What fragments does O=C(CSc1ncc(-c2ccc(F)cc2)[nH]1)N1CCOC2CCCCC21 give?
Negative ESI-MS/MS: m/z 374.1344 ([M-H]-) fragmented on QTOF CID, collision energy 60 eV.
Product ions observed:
strong (>30%): 205.024 [C10H6FN2S-] 192.016 [C9H5FN2S-]
medium (5-30%): 159.036 [C9H4FN2-] 161.052 [C9H6FN2-] 191.008 [C9H4FN2S-] 165.005 134.041 178.014 [C9H5FNS-]
weak (<5%): 151.001
